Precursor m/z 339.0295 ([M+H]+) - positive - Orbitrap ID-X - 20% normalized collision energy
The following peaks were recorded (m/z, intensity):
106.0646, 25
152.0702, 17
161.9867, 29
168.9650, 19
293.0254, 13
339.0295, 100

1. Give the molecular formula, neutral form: C15H12Cl2N2O3
2. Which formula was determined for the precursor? C15H13Cl2N2O3+
3. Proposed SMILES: O=C(O)Cc1ccc(NC(=O)Nc2ccc(Cl)cc2Cl)cc1
